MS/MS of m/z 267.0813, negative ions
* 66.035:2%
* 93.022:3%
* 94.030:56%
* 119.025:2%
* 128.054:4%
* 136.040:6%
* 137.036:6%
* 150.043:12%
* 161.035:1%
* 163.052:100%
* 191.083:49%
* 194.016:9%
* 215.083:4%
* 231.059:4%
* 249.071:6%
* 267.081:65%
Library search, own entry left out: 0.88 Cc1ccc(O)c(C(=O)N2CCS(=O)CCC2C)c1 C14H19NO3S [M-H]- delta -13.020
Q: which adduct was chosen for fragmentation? [M-H]-
Molecular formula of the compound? C12H16N2O3S
Count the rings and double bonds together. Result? 6
Identify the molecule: 4-(3-hydroxypyridine-2-carbonyl)-6-methyl-1lambda4,4-thiazepan-1-one
Proposed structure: C1C(C)CS(=O)CCN1C(=O)c1ncccc1O
Which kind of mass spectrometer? Bruker timsTOF Pro 2
Which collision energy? 20/40/60 eV combined
Collision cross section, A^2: 156.7
